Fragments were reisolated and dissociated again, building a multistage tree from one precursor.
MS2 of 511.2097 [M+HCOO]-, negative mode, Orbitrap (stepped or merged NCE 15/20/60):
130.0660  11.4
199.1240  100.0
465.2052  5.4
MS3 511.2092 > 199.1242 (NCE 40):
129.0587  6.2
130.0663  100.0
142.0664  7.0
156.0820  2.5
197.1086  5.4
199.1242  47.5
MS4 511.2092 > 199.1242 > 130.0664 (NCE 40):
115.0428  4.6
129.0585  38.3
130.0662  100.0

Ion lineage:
C28H27N6O4- -(C15H12N4O4)-> C13H15N2- -(C4H7N)-> C9H8N-
Which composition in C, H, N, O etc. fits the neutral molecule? C27H26N6O2. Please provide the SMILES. O=C(Nc1cccc(Cn2nc3ccccn3c2=O)c1)N1CCCC(c2cc3ccccc3[nH]2)C1.
